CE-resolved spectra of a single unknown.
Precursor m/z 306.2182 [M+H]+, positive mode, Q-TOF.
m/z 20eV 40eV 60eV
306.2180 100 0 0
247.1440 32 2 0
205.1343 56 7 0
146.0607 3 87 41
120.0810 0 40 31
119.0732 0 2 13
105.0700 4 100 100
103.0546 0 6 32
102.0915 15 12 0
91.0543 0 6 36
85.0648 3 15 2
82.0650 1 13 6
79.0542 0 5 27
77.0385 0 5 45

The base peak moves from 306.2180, C17H28N3O2+, at the lowest energy to 105.0700, C8H9+, at the highest.
Fragments	247.1440 C14H19N2O2+; 205.1343 C12H17N2O+; 146.0607 C9H8NO+; 120.0810 C8H10N+; 119.0732 C8H9N+; 105.0700 C8H9+; 103.0546 C8H7+; 102.0915 C5H12NO+
Formula	C17H27N3O2
Smiles	CCN(C)Cc1cccc(CNC(=O)NCC2CCCO2)c1
Name	1-[(3-{[ethyl(methyl)amino]methyl}phenyl)methyl]-3-[(oxolan-2-yl)methyl]urea
